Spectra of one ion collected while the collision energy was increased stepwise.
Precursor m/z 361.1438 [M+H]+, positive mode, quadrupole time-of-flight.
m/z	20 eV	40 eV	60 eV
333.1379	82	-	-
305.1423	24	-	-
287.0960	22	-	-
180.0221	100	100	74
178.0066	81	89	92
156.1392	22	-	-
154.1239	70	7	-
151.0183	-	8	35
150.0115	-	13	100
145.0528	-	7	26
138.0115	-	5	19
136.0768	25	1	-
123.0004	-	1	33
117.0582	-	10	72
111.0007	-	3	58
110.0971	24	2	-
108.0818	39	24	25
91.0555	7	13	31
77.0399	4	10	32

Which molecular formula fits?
C18H21ClN4O2
2D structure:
C1(OCC)CC2(CCN(C(=O)c3cn(-c4cccc(Cl)c4)nn3)C2)C1
